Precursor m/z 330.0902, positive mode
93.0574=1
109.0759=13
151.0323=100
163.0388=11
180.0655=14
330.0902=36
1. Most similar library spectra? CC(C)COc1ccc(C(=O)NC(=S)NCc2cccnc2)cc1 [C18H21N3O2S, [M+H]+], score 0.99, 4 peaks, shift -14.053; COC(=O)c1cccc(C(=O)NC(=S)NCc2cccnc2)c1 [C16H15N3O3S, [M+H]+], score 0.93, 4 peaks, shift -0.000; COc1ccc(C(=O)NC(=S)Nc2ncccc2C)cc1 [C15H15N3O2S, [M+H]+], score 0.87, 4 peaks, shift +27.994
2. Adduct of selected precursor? [M+H]+
3. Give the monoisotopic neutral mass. 329.0834
4. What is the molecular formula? C16H15N3O3S
5. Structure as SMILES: O=C(NC(=S)NCc1cccnc1)c1ccc2c(c1)OCCO2
6. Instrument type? Orbitrap ID-X
7. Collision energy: NCE 20%
